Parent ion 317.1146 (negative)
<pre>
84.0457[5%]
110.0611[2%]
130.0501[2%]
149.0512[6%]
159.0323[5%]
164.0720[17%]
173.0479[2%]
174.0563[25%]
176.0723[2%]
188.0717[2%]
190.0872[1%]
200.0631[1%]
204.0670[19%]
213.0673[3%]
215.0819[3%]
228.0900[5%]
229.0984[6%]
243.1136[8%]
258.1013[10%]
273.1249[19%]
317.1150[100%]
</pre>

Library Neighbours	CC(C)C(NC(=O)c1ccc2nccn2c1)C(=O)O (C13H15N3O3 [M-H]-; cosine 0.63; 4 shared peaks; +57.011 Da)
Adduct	[M-H]-
Formula	C16H18N2O5
Precursor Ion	C16H17N2O5-
Fragments	273.1249 C15H17N2O3-, 258.1013 C14H14N2O3-, 243.1136 C14H15N2O2-, 229.0984 C13H13N2O2-, 174.0563 C10H8NO2-
Smiles	COc1ccc(-c2cnc(CN3CCOCC3C(=O)O)o2)cc1
Instrument	Bruker timsTOF Pro 2
Collision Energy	20 eV
Ccs	181.8
